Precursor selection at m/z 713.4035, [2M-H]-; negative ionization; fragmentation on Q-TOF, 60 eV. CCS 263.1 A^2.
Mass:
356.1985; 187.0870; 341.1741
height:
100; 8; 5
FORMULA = C20H27N3O3
SMILES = COc1cccc(-c2nc(C(=O)NCC3(C(O)C(C)C)CC3)c(C)[nH]2)c1
